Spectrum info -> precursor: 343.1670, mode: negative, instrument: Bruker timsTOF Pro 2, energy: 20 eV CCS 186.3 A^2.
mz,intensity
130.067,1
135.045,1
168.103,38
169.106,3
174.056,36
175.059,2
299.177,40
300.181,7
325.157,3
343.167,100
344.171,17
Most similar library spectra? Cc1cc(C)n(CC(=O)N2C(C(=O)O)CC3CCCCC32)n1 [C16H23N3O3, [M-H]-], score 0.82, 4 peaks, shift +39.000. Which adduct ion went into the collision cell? [M-H]-. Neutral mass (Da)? 344.1736. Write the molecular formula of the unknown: C19H24N2O4. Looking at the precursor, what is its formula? C19H23N2O4-. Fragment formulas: 299.177 C18H23N2O2-, 174.056 C10H8NO2-, 168.103 C9H14NO2-. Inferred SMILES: Cc1ccccc1C(=O)NCC(=O)N1C(C(=O)O)CC2CCCCC21.
